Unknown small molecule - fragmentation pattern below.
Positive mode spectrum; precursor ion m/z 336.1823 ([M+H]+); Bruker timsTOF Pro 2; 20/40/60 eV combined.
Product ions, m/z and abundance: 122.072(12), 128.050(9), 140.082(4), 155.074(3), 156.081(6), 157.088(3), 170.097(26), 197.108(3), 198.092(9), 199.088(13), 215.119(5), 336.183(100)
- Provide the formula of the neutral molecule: C19H21N5O
- Structure, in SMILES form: CC(C)c1cc(C(=O)NC2CCc3ncnn3C2)c2ccccc2n1
- Identity: 2-(propan-2-yl)-N-{5H,6H,7H,8H-[1,2,4]triazolo[1,5-a]pyridin-6-yl}quinoline-4-carboxamide
